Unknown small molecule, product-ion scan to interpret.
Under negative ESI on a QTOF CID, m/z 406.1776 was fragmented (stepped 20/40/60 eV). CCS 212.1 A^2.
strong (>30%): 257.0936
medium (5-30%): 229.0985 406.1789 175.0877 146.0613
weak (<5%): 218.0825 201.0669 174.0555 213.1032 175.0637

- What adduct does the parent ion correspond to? [M-H]-
- Neutral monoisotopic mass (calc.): 407.1845
- Which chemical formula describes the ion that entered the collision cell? C23H24N3O4-
- Assign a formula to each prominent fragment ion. 257.0936 C14H13N2O3-; 229.0985 C13H13N2O2-; 175.0877 C10H11N2O-
- Assignment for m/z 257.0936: C14H13N2O3-
- Loss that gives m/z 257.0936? C9H11NO
- State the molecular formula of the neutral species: C23H25N3O4
- Rings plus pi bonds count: 13
- Annotated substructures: amide; lactam; methoxy; benzene ring
- What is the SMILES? O=C1CC(C(=O)Nc2cccc(C(=O)NC3CC3)c2)CN1c1cc(C)ccc1OC
- What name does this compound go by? N-[3-(cyclopropylcarbamoyl)phenyl]-1-(2-methoxy-5-methylphenyl)-5-oxopyrrolidine-3-carboxamide
